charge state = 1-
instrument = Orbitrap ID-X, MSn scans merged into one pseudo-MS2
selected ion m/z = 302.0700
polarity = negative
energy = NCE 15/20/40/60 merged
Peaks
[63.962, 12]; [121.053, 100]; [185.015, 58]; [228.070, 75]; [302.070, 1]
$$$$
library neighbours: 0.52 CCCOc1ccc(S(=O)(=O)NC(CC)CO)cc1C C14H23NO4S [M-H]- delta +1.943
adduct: [M-H]-
formula: C12H17NO6S
fragments: 228.070 C10H14NO3S-, 185.015 C7H7NO3S-, 63.962 O2S-
smiles: Cc1cc(S(=O)(=O)NOCC(=O)O)ccc1OC(C)C
